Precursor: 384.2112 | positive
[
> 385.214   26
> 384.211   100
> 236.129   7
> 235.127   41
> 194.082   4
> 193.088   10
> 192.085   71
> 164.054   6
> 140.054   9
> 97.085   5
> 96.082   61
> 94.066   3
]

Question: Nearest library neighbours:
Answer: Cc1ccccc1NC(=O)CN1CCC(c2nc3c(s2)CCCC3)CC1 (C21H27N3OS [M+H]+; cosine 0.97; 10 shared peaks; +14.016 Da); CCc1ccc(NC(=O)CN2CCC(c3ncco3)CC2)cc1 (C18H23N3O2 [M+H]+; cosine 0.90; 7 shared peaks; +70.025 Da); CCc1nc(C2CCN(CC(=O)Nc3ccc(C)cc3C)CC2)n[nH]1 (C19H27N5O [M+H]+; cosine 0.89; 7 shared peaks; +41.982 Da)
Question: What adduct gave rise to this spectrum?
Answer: [M+H]+
Question: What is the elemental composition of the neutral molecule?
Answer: C22H29N3OS
Question: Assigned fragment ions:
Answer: 235.127 C13H19N2S+; 192.085 C11H14NS+; 96.082 C6H10N+
Question: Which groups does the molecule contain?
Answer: amide; tertiary amine; benzene ring; piperidine; thiazole
Question: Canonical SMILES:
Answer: Cc1cccc(C)c1NC(=O)CN1CCC(c2nc3c(s2)CCCC3)CC1
Question: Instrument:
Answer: Bruker timsTOF Pro 2
Question: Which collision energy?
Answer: stepped 20/40/60 eV
Question: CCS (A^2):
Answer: 196.5
